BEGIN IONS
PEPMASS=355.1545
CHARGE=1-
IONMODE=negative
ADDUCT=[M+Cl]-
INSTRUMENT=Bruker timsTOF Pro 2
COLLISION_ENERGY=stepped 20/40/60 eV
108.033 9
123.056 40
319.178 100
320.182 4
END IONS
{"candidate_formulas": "C16H24N4O3 (+0.8 ppm), C9H21FN10O2 (+5.6 ppm), C14H23F3N4O (+8.4 ppm); 19 CHNOPSFCl formulas within 10 ppm", "formula": "C16H24N4O3", "groups": "methoxy; tertiary amine; urea; pyridine; morpholine; pyrrolidine", "name": "N-(2-methoxypyridin-4-yl)-2-methyl-4-(morpholin-4-yl)pyrrolidine-1-carboxamide", "smiles": "COc1cc(NC(=O)N2CC(N3CCOCC3)CC2C)ccn1"}
